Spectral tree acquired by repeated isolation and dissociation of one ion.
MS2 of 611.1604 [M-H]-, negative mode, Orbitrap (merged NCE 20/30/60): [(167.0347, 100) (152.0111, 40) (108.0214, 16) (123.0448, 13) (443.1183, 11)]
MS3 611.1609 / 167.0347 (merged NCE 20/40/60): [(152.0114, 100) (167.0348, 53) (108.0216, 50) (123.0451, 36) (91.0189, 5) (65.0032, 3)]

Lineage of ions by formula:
C27H31O16-, minus C19H24O12 gives C8H7O4-
Deduce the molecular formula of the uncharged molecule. C27H32O16. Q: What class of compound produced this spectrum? Phenylpropanoids and polyketides > Tannins > Hydrolyzable tannins. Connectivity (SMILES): Oc1ccc(C(=O)OCC2(O)COC(OC3C(Oc4ccc(C(=O)O)cc4OC)OC(CO)C(O)C3O)C2O)cc1OC.
